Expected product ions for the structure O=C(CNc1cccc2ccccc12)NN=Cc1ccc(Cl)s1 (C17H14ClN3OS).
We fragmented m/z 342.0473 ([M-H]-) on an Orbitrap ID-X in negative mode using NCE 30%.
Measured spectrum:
199.0867 <100%>
164.0042 <87%>
123.0016 <36%>
41.9980 <10%>
156.0811 <9%>
306.0698 <6%>
342.0466 <5%>
182.0603 <4%>
272.0820 <2%>
104.0375 <2%>
